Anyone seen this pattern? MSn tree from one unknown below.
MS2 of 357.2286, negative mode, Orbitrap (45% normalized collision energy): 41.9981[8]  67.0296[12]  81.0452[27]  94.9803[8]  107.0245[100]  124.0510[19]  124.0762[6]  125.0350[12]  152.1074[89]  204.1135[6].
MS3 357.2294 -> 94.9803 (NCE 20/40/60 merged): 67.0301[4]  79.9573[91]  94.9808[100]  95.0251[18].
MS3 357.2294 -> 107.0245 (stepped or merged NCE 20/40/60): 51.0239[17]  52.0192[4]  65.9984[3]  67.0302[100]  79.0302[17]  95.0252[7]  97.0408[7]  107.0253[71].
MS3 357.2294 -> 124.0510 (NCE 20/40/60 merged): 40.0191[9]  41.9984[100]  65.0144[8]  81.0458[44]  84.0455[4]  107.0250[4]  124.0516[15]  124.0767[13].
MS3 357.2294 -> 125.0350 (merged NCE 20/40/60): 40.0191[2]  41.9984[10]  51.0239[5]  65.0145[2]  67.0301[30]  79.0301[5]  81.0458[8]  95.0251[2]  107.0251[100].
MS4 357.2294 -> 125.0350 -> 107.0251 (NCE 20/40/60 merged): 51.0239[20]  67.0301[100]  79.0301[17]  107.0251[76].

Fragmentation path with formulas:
C20H29N4O2- -(C15H26N2O)-> C5H3N2O-
C20H29N4O2- -(C15H23NO)-> C5H6N3O-
ADDUCT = [M-H]-
FORMULA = C20H30N4O2
SMILES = CN(C(=O)C1CC2(CCC2)C1)C1CCCN(C(=O)Cc2ccn[nH]2)CC1
